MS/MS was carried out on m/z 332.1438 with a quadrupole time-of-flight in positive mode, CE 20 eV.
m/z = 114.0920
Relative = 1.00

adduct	[M+H]+
neutral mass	331.1354
formula	C17H21N3O2S
fragments	114.0920 C6H12NO+
rdbe	9
smiles	Cc1c(-c2ccccc2)[nH]c(SCCCC(=O)N(C)C)nc1=O
